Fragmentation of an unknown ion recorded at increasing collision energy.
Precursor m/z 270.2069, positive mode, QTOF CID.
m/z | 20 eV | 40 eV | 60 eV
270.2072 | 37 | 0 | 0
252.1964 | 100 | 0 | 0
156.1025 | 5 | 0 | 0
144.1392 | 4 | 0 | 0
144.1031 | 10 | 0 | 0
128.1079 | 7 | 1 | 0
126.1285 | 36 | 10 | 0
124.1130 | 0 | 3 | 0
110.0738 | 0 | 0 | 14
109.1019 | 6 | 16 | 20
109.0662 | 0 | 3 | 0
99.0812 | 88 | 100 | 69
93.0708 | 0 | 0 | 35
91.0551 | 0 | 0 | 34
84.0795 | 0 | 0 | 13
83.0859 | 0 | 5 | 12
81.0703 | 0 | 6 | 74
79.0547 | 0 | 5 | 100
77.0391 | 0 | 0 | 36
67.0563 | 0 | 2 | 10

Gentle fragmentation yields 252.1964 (C15H26NO2+) as the main ion, while stronger fragmentation makes 79.0547 (C6H7+) the main ion.
State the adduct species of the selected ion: [M+H]+
Key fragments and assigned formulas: 252.1964 C15H26NO2+, 126.1285 C8H16N+, 110.0738 C7H10O+, 109.1019 C8H13+, 99.0812 C6H11O+, 93.0708 C7H9+, 91.0551 C7H7+, 84.0795 C5H10N+
What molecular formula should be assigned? C15H27NO3
Structure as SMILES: CC1CC(C)C(C(=O)NCC(O)C2CCCCC2)O1
